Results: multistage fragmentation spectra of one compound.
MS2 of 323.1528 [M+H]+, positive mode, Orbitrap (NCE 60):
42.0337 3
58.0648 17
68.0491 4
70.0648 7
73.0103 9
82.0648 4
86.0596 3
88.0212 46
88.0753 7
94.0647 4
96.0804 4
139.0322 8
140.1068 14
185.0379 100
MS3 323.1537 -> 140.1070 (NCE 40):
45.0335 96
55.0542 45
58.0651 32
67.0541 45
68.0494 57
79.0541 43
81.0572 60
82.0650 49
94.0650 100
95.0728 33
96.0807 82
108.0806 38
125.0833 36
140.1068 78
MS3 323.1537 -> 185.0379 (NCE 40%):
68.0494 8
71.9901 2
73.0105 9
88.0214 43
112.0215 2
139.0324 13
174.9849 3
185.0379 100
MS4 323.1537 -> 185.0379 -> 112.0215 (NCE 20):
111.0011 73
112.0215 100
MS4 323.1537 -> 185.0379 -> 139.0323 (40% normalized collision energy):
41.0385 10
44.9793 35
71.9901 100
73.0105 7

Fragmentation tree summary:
C15H23N4O2S+ -(C7H9N3OS)-> C8H14NO+
{"formula": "C15H22N4O2S", "smiles": "CN1CCOC2CCN(C(=O)c3csc(NC4CC4)n3)CC21"}
